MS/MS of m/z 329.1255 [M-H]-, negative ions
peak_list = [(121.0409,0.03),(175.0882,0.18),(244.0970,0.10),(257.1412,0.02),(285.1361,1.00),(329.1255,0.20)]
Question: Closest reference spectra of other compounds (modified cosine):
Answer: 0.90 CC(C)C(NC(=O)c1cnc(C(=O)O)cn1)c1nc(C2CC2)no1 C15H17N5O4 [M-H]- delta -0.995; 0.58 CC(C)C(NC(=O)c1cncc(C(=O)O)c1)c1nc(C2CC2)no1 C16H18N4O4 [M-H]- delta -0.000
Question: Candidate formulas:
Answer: C16H18N4O4 (-0.1 ppm), C13H22ClF3N2O2 (+1.8 ppm), C11H27ClN4OS2 (+3.9 ppm), C12H28ClN2O2PS (+9.1 ppm); 56 CHNOPSFCl formulas within 10 ppm
Question: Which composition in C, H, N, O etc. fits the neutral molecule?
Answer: C16H18N4O4
Question: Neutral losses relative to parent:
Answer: CO2 (carbon dioxide) to 285.1361
Question: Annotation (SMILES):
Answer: C(C)(C)C(NC(=O)c1ccc(C(=O)O)cn1)c1nc(C2CC2)no1
Question: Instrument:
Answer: Bruker timsTOF Pro 2
Question: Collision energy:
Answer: 20 eV
Question: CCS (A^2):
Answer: 203.9
